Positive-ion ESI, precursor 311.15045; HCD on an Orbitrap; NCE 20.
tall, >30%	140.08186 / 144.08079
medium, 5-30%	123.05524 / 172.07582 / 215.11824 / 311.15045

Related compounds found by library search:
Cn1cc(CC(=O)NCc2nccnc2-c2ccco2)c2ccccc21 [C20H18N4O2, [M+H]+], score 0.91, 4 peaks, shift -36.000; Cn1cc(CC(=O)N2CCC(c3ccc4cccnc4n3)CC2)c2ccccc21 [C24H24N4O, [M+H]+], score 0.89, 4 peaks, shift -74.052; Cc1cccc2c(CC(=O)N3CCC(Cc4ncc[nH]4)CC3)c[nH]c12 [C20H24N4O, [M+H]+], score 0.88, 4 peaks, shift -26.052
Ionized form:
[M+H]+
Molecular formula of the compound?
C17H18N4O2
Please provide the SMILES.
Cn1cc(CC(=O)NCCn2ncccc2=O)c2ccccc21
